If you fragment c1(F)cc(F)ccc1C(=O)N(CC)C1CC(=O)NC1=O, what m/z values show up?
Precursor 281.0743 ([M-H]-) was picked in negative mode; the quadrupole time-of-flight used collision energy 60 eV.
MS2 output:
MODERATE, 5–30 %: [73.007	113.022]
INTENSE, > 30 %: [93.014]
